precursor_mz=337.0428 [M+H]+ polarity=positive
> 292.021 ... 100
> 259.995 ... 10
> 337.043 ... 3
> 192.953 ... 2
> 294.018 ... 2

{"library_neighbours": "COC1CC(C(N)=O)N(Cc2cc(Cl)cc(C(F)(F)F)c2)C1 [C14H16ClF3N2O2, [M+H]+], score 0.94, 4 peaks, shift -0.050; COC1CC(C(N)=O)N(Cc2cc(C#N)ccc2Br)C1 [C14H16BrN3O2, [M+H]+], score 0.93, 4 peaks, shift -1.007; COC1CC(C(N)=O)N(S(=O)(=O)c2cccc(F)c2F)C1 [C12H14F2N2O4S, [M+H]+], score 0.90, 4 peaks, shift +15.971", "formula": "C12H14ClFN2O4S", "fragments": "292.021 C11H12ClFNO3S+, 259.995 C10H8ClFNO2S+", "rdbe": "6", "groups": "amide; methoxy; sulfonamide; benzene ring; pyrrolidine; aryl fluoride; aryl chloride", "smiles": "COC1CC(C(N)=O)N(S(=O)(=O)c2c(F)cccc2Cl)C1", "instrument": "Bruker timsTOF Pro 2", "collision_energy": "20 eV", "ccs": "164.3"}
